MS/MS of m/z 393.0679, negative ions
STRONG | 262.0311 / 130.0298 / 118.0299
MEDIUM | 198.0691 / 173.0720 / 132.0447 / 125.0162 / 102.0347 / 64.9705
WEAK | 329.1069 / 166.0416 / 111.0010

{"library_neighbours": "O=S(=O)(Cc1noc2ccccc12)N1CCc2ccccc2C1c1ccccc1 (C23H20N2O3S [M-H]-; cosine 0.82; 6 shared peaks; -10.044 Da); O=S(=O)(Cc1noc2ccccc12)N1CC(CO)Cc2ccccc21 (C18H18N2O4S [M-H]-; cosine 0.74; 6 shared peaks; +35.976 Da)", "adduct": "[M-H]-", "formula": "C18H19ClN2O4S", "fragments": "262.0311 C10H13ClNO3S-, 130.0298 C8H4NO-, 118.0299 C7H4NO-", "smiles": "O=S(=O)(Cc1noc2ccccc12)N(CCCO)Cc1cccc(Cl)c1", "instrument": "Bruker timsTOF Pro 2", "collision_energy": "stepped 20/40/60 eV", "ccs": "186.6"}
